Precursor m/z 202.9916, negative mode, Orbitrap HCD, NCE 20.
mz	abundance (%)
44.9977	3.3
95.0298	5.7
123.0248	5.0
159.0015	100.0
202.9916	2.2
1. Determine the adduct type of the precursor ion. [M-H]-
2. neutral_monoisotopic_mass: 203.9989
3. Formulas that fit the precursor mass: C8H6ClFO3 (-0.4 ppm), C7H6FO4P (+0.5 ppm), C6H8ClF3S (+0.7 ppm), C9H4N2O2S (-2.3 ppm), C9HF5 (-4.7 ppm); 6 CHNOPSFCl formulas within 5 ppm
4. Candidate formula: C8H6ClFO3
5. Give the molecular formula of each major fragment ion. 159.0015 C7H5ClFO-, 123.0248 C7H4FO-, 95.0298 C6H4F-, 44.9977 CHO2-
6. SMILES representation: O=C(O)C(O)c1ccc(Cl)cc1F
